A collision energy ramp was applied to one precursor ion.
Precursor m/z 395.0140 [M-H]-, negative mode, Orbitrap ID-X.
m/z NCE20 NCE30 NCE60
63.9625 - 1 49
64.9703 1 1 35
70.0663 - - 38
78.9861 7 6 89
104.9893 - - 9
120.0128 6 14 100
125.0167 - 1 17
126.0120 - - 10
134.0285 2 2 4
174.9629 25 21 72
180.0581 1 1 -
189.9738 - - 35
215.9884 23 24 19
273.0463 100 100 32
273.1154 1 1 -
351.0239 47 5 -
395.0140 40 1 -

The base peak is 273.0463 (C11H14ClN2O2S-) when the collision energy is low and 120.0128 (C3H6NO2S-) when it is high.
fragments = 351.0239 C12H16ClN2O4S2-; 273.0463 C11H14ClN2O2S-; 215.9884 C8H7ClNO2S-; 189.9738 C6H5ClNO2S-; 174.9629 C6H4ClO2S-; 120.0128 C3H6NO2S-; 78.9861 CH3O2S-; 70.0663 C4H8N-
formula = C13H17ClN2O6S2
smiles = CS(=O)(=O)N1CCCN(S(=O)(=O)c2cc(Cl)cc(C(=O)O)c2)CC1
